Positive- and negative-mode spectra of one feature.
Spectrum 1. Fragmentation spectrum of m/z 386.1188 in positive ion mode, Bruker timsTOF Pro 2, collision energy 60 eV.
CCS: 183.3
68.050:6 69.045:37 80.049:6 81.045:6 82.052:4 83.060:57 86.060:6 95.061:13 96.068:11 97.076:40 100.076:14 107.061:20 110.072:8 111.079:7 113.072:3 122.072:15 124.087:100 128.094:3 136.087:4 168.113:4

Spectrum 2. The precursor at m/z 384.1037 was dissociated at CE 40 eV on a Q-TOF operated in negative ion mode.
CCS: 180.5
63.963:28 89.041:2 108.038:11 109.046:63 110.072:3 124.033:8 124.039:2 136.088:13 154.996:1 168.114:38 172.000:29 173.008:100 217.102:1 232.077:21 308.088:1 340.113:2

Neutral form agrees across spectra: 385.1115 from 386.1188 as [M+H]+, 385.1110 from 384.1037 as [M-H]-.
formula: C16H20FN3O5S
fragments: from the [M-H]- precursor, 173.008 C7H6FO2S-, 168.114 C8H14N3O-, 136.088 C7H10N3-, 109.046 C7H6F-, 63.963 O2S-
name: 3-fluoro-5-{[1-(2-methoxyethyl)-3,5-dimethyl-1H-pyrazol-4-yl]sulfamoyl}-2-methylbenzoic acid
smiles: COCCn1nc(C)c(NS(=O)(=O)c2cc(F)c(C)c(C(=O)O)c2)c1C
